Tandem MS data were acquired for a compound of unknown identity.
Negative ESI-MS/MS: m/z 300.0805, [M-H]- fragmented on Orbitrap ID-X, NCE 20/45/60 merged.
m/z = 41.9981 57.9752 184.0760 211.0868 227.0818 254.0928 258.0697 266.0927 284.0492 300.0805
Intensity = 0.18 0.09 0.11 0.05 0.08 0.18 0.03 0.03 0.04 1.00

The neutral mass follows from [M-H]- as 300.0805 + 1.0073 = 301.0878 Da.
22 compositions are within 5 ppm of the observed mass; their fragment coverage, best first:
C15H15N3O2S -2.4 ppm, 100%
C7H17ClFN7OS -3.4 ppm, 93%
C8H12FN9OS +2.7 ppm, 59%
C12H19ClF3NS -0.4 ppm, 53%
With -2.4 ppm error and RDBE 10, C15H15N3O2S fits the fragments better than the alternatives.
Key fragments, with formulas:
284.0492 C14H10N3O2S-, loss of CH4
258.0697 C13H12N3OS-, loss of C2H2O
254.0928 C14H12N3O2-, loss of CH2S
211.0868 C13H11N2O-, loss of C2H3NOS
41.9981 CNO-, loss of C14H14N2OS; cyanate
Which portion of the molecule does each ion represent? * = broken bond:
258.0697 *Nc1[nH]c(SC)nc(=O)c1C(*)c1ccc(C)cc1
254.0928 *c1nc(=O)c2c([nH]1)NC(=O)CC2c1ccc(C)cc1
The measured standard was 5-(4-methylphenyl)-2-(methylsulfanyl)-3H,4H,5H,6H,7H,8H-pyrido[2,3-d]pyrimidine-4,7-dione (C15H15N3O2S), SMILES CSc1nc(=O)c2c([nH]1)NC(=O)CC2c1ccc(C)cc1.
